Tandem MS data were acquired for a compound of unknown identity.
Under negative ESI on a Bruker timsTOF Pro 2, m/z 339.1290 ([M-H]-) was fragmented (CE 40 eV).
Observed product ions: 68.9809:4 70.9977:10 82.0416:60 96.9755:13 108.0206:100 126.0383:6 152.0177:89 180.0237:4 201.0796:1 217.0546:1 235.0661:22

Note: [M-H]- assumed; M = 339.1290 + 1.0073 = 340.1363 Da.
Filtering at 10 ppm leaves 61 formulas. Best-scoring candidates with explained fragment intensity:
C10H22ClFN8S +0.6 ppm, 100%
C18H20N4OS +1.5 ppm, 100%
C15H21FN4O2S -1.9 ppm, 100%
Parsimony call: C18H20N4OS (+1.5 ppm, RDBE 11) beats C10H22ClFN8S, which covers the fragments equally but needs more heteroatom kinds.
Peak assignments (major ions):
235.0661 C10H11N4OS-, loss of C8H8
152.0177 C7H6NOS-, loss of C11H13N3
126.0383 C6H8NS-, loss of C12H11N3O
108.0206 C4H2N3O-, loss of C14H17NS
82.0416 C3H4N3-, loss of C15H15NOS
Cleaved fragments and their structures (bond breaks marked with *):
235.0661 *n1nccc1NC(=O)Cc1csc(CC)n1
152.0177 *C(=O)Cc1csc(CC)n1
126.0383 *Cc1csc(CC)n1
108.0206 *C(=O)Nc1ccnn1*
Pretty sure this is 2-(2-ethyl-1,3-thiazol-4-yl)-N-[1-(2-phenylethyl)-1H-pyrazol-5-yl]acetamide, C18H20N4OS, SMILES CCc1nc(CC(=O)Nc2ccnn2CCc2ccccc2)cs1.
